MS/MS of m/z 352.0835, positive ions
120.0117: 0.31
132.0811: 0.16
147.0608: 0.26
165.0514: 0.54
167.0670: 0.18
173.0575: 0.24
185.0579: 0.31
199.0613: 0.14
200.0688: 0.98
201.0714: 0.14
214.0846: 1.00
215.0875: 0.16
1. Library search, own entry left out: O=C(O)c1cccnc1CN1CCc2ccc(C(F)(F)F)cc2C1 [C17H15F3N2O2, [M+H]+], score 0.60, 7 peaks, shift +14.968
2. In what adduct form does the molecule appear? [M+H]+
3. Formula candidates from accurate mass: C14H14ClF4N3O (+0.2 ppm), C11H17F4NO5S (-0.4 ppm), C14H16F3NO4S (+2.9 ppm), C9H23ClN3O5PS (-6.4 ppm), C10H18F4N3O2PS (-8.9 ppm); 105 CHNOPSFCl formulas within 10 ppm
4. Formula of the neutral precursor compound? C14H16F3NO4S
5. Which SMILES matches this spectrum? O=C(O)CS(=O)(=O)CCN1CCc2ccc(C(F)(F)F)cc2C1
6. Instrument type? Bruker timsTOF Pro 2
7. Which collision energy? 60 eV
8. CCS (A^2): 175.8
